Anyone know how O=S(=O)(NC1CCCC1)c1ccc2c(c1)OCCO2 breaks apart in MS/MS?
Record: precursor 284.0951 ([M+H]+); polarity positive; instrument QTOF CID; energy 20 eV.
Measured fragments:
Mass;Relative
135.0447;17
136.0513;17
174.0549;2
199.0064;99
216.0327;100
CCS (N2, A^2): 162.1
